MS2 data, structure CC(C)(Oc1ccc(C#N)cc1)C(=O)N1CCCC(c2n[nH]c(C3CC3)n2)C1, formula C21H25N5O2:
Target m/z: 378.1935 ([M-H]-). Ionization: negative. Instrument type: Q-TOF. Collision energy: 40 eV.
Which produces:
m/z (Th)	Int.	Annotation
118.029	999	C7H4NO-
189.115	23	C10H13N4-
191.130	59	C10H15N4-
259.156	259	C14H19N4O-
CCS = 206.2
